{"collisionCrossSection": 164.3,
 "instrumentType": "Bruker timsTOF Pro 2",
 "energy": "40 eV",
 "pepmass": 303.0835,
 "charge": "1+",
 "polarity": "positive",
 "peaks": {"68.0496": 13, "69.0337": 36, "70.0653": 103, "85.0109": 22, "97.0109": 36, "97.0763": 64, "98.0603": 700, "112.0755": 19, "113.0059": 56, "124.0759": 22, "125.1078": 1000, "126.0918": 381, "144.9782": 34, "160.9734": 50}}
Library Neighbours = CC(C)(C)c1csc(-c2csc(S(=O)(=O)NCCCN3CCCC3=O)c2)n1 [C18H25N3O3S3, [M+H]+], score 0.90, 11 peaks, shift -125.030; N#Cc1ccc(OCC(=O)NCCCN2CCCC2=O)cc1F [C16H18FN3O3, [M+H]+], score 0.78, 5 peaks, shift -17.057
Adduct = [M+H]+
Formula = C12H18N2O3S2
Fragments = 126.0918 C7H12NO+; 125.1078 C7H13N2+; 98.0603 C5H8NO+
Diagnostic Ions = 70.0653 = pyrrolinium (proline/pyrrolidine immonium)
Smiles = Cc1ccc(S(=O)(=O)NCCCN2CCCC2=O)s1
